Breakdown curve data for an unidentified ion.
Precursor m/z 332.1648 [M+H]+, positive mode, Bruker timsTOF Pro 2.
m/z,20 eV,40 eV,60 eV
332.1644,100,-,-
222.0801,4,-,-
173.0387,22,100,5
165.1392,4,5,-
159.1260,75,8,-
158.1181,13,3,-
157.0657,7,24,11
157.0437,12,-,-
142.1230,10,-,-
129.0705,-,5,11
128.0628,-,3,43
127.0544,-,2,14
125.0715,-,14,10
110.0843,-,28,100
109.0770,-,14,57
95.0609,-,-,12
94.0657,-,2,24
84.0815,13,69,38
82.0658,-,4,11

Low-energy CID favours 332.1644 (C14H26N3O4S+), whereas high-energy CID favours 110.0843 (C6H10N2+).
{"fragments": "159.1260 C8H17NO2+; 158.1181 C8H16NO2+; 157.0437 C6H9N2OS+; 142.1230 C8H16NO+; 110.0843 C6H10N2+; 109.0770 C6H9N2+; 95.0609 C5H7N2+; 94.0657 C6H8N+", "formula": "C14H25N3O4S", "smiles": "COCC1CN(S(=O)(=O)c2c(C)nn(C)c2C)CC(C)(C)O1"}
